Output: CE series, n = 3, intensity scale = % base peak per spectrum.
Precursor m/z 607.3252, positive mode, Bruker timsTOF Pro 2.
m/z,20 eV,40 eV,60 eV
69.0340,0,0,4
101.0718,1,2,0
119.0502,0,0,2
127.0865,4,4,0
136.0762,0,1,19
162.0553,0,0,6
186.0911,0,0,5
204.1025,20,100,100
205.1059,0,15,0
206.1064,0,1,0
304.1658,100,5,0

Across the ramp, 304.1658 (C16H22N3O3+) is the base peak at the low end and 204.1025 (C12H14NO2+) at the high end.
Adduct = [2M+H]+
Formula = C16H21N3O3
Smiles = CCC1Oc2cc(C(C)NC(=O)NC3CC3)ccc2NC1=O
Name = 3-cyclopropyl-1-[1-(2-ethyl-3-oxo-3,4-dihydro-2H-1,4-benzoxazin-7-yl)ethyl]urea
